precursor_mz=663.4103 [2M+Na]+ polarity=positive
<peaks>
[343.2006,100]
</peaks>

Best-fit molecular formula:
C18H28N2O3
Instrument:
Bruker timsTOF Pro 2
CE:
20 eV
CCS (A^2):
249.7
